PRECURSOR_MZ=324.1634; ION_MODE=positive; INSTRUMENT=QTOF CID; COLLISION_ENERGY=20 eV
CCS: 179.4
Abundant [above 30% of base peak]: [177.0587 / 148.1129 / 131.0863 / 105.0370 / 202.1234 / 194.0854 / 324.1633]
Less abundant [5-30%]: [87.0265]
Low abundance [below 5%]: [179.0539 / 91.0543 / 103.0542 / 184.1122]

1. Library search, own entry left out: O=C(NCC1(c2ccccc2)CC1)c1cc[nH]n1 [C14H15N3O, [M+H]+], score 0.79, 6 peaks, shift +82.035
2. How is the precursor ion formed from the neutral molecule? [M+H]+
3. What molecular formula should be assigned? C17H25NO3S
4. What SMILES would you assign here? CC(C)CS(=O)(=O)CCC(=O)NCC1(c2ccccc2)CC1
